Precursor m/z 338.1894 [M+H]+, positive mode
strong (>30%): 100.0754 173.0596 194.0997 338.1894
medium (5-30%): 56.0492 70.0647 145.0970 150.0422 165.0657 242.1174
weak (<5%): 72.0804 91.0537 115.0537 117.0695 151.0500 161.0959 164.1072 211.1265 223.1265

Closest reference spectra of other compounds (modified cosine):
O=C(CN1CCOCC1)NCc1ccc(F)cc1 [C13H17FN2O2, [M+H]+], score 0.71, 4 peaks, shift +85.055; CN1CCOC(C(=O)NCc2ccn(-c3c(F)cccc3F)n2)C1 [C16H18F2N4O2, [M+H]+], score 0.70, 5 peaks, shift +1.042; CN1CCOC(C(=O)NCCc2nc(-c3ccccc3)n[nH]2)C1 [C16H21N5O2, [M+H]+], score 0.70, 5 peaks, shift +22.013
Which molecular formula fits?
C17H27N3O2S
Output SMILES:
O=C(CN1CCOCC1)NCCc1nc(C2CCCCC2)cs1
MS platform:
Orbitrap ID-X
Energy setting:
merged NCE 20/30/60
